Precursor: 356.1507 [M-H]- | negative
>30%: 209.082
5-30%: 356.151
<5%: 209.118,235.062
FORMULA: C21H19N5O
PRECURSOR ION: C21H18N5O-
SMILES: c1cccn2c(NC(=O)Nc3ccc(C)c(C)c3)c(-c3ccncc3)nc12
NAME: 1-(3,4-DIMETHYLPHENYL)-3-[2-(PYRIDIN-4-YL)IMIDAZO[1,2-A]PYRIDIN-3-YL]UREA
INSTRUMENT: Orbitrap ID-X
COLLISION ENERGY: 20% (normalized)
